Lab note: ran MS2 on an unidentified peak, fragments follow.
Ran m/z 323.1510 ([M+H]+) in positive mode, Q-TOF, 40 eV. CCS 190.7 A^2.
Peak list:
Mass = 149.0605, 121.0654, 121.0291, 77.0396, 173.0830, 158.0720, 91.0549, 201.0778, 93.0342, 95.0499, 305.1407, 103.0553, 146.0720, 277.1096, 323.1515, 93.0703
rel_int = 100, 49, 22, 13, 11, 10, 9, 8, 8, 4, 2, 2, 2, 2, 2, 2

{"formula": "C18H18N4O2", "smiles": "CCOc1cccc(C(=O)Nc2cccc(-c3ncn(C)n3)c2)c1", "name": "3-ethoxy-N-[3-(1-methyl-1H-1,2,4-triazol-3-yl)phenyl]benzamide"}
